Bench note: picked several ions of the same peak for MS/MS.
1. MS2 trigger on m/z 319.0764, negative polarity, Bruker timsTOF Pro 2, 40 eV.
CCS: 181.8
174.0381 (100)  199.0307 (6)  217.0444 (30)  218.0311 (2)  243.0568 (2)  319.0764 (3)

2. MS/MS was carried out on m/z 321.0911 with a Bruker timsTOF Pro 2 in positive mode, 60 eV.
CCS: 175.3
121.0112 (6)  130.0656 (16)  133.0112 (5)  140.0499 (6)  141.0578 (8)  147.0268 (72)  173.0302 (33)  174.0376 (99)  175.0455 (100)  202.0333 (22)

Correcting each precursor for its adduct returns 320.0837 from 319.0764 as [M-H]-, 320.0838 from 321.0911 as [M+H]+.
- Formula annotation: C15H16N2O4S
- Product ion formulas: from the [M-H]- precursor, 217.0444 C11H9N2OS-, 174.0381 C10H8NS-
- Resolved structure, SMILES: COC(CNC(=O)c1ccc(-c2cccs2)nc1C)C(=O)O
